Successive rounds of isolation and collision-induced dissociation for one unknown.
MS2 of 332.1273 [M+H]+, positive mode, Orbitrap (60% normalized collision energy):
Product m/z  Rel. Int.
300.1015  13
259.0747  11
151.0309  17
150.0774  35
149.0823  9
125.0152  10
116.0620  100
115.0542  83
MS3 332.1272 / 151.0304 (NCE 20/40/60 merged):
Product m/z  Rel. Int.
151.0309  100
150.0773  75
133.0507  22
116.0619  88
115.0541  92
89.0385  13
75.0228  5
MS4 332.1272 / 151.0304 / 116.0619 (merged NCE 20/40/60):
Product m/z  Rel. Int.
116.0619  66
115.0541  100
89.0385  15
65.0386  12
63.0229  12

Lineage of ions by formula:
C16H19ClN5O+, minus C7H11N5O gives C9H8Cl+, minus Cl gives C9H8+
- Suggest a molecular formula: C16H18ClN5O
- Structure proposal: CC(CNc1ncnc2c1cnn2C)(OC)c1cccc(Cl)c1
